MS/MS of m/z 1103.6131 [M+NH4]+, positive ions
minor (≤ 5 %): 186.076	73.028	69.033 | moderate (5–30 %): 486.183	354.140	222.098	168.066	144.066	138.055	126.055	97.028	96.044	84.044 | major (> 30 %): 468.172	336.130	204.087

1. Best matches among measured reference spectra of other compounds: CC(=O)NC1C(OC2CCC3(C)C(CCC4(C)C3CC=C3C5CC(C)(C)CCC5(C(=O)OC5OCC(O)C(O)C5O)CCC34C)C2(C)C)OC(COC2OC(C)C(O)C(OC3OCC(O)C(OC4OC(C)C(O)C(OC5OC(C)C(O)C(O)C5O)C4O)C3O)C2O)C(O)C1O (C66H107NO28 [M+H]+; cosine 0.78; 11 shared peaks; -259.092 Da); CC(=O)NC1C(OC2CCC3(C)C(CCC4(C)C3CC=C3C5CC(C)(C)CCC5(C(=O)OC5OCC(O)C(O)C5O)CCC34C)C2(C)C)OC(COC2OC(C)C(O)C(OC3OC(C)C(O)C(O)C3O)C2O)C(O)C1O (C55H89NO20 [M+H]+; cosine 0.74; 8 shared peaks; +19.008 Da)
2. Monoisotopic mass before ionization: 1085.5771
3. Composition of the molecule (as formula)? C54H87NO21
4. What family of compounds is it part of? Lipids and lipid-like molecules > Prenol lipids > Terpene glycosides
5. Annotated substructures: ester, amide, alcohol, glycoside
6. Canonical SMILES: CC(=O)NC1C(OC2CCC3(C)C(CCC4(C)C3CC=C3C5CC(C)(C)CCC5(C(=O)OC5OC(CO)C(O)C(O)C5O)CCC34C)C2(C)C)OC(COC2OCC(O)C(O)C2OC2OCC(O)C(O)C2O)C(O)C1O
7. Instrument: Orbitrap ID-X
8. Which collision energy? merged NCE 15/20/60
